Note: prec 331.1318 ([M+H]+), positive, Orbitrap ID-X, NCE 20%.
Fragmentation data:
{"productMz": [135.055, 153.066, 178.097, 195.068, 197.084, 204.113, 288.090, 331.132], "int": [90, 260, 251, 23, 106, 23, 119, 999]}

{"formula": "C17H19ClN4O", "smiles": "O=C(c1cc(C2CC2)[nH]n1)N1CCN(c2ccc(Cl)cc2)CC1", "name": "1-(4-CHLOROPHENYL)-4-(3-CYCLOPROPYL-1H-PYRAZOLE-5-CARBONYL)PIPERAZINE"}
